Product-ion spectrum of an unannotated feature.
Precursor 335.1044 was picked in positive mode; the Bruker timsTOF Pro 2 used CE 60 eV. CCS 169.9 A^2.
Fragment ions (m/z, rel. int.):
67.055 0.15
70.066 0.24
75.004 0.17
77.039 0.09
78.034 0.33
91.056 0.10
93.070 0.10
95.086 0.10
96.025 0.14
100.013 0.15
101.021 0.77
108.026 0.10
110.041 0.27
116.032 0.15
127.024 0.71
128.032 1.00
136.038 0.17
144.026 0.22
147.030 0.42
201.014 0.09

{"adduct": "[M+H]+", "formula": "C14H17F3N2O2S", "name": "N-[(cyclohex-3-en-1-yl)methyl]-N-methyl-2-(trifluoromethyl)pyridine-3-sulfonamide", "smiles": "CN(CC1CC=CCC1)S(=O)(=O)c1cccnc1C(F)(F)F"}
